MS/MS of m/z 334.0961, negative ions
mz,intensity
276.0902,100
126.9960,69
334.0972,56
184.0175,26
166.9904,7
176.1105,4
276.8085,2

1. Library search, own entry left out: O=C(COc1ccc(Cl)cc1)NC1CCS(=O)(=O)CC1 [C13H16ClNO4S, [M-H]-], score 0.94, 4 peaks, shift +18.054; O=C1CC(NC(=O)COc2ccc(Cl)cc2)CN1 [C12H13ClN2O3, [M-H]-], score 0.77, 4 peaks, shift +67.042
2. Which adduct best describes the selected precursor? [M-H]-
3. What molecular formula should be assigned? C16H18ClN3O3
4. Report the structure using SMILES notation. Cn1nccc1C1OCCC1NC(=O)COc1ccc(Cl)cc1
5. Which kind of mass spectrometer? Bruker timsTOF Pro 2
6. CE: 20 eV
7. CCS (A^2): 188.5
